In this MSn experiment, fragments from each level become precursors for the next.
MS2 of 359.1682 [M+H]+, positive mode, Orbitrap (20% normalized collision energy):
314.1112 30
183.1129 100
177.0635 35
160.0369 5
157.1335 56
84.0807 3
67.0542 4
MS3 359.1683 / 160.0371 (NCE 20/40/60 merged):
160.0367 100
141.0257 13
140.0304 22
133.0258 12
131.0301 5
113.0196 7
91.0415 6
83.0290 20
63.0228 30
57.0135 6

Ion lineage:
C16H22F3N4O2+, minus C9H17N3O2 gives C7H5F3N+
1. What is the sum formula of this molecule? C16H21F3N4O2
2. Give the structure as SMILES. CCNC(=O)C1(CNC(=O)NCc2cnccc2C(F)(F)F)CCC1
